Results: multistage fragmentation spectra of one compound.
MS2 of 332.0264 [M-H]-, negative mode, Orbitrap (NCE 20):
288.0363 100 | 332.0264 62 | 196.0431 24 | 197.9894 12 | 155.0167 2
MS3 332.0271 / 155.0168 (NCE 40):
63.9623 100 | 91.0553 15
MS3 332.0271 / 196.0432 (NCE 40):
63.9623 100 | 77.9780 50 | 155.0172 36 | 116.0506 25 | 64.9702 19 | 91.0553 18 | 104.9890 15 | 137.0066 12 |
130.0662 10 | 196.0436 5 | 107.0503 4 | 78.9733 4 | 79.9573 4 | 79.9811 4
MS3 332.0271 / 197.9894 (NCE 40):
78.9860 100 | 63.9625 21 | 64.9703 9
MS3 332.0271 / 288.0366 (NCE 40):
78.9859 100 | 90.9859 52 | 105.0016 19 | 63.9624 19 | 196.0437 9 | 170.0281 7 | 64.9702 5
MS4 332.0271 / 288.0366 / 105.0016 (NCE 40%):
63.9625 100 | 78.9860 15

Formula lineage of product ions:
C12H14NO6S2-, minus C5H7NO4S gives C7H7O2S-
C12H14NO6S2-, minus C3H4O4S gives C9H10NO2S-
C12H14NO6S2-, minus C8H6O2 gives C4H8NO4S2-
C12H14NO6S2-, minus CO2 gives C11H14NO4S2-, minus C8H9NO2S gives C3H5O2S-
- Based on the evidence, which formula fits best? C12H15NO6S2
- Record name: 4-[(1,1-dioxo-1lambda6-thiomorpholin-4-yl)sulfonyl]-3-methylbenzoic acid
- Molecular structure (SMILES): Cc1cc(C(=O)O)ccc1S(=O)(=O)N1CCS(=O)(=O)CC1
